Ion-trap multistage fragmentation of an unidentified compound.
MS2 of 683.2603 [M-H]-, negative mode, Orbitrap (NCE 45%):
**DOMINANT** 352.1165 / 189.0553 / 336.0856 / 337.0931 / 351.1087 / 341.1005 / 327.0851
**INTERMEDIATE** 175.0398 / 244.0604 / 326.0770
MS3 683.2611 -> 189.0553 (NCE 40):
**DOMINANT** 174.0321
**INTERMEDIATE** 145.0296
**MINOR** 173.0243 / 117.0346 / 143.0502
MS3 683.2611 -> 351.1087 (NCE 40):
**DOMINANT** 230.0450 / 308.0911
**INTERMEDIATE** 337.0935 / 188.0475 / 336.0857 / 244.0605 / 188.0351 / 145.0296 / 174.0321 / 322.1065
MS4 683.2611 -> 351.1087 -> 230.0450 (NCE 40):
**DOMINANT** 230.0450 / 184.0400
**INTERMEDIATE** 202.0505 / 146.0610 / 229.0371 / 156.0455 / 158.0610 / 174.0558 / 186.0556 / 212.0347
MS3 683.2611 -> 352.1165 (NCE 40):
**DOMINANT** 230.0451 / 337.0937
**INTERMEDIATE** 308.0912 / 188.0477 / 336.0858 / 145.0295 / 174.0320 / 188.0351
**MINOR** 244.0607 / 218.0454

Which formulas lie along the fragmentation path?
C38H39N2O10- -(C27H30N2O7)-> C11H9O3-
Suggest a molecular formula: C38H40N2O10. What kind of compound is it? Lignans, neolignans and related compounds / Aryltetralin lignans. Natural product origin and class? Shikimates and Phenylpropanoids > Lignans > Arylnaphthalene and aryltetralin lignans. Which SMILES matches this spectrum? c1(OC)cc2c(c(OC)c1O)C(c1cc(OC)c(O)c(OC)c1)C(C(=O)NCCc1ccc(O)cc1)C(C(=O)NCCc1ccc(O)cc1)=C2. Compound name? C38H40N2O10. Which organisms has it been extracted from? Monascus pilosus, Litsea hypophaea.
